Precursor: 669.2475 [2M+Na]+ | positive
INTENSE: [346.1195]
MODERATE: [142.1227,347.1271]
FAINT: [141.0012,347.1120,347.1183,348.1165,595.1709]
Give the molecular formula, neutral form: C15H21N3O3S. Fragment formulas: 346.1195 C15H21N3NaO3S+, 142.1227 C8H16NO+. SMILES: CCN(CC)C(=O)CCCNS(=O)(=O)c1ccccc1C#N. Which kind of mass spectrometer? Bruker timsTOF Pro 2. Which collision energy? 20/40/60 eV combined. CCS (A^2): 249.8.
